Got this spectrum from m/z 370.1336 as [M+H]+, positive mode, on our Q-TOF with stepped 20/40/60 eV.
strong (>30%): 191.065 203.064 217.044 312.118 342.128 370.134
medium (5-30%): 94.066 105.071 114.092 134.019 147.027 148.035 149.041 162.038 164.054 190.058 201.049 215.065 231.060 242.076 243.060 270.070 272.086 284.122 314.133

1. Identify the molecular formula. C18H19N5O2S
2. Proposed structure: Cc1ccc(-c2csc(NC(=O)c3cn(CC4(C)COC4)nn3)n2)cc1
